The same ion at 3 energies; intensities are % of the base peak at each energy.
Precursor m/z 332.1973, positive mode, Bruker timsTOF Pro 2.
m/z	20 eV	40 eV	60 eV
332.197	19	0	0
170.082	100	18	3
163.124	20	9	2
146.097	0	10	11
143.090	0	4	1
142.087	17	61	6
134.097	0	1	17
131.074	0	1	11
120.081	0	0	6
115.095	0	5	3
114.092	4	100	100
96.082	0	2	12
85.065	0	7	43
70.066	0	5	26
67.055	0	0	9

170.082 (C8H12NO3+) rules the low-energy spectrum, and 114.092 (C6H12NO+) rules the high-energy one.
1. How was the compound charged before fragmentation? [M+H]+
2. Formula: C18H25N3O3
3. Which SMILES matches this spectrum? CN1CCN(C(=O)CN2CCCCC(O)C2=O)Cc2ccccc21
